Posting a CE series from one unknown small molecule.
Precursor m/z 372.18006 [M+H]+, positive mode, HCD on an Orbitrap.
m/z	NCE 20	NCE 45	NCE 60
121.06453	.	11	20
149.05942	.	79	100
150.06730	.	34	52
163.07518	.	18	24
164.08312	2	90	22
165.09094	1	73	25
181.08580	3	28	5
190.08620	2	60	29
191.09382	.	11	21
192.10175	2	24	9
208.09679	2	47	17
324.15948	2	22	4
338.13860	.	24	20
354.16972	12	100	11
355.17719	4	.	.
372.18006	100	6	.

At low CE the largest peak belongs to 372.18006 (C21H26NO5+); by high CE, 149.05942 (C9H9O2+) is largest.
Formula	C21H25NO5
Name	Corynoxidine
Smiles	COc1cc2c(cc1OC)C1Cc3ccc(OC)c(OC)c3C[N+]1([O-])CC2
Reported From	Stephania rotunda, Stephania glabra, Berberis nummularia and others
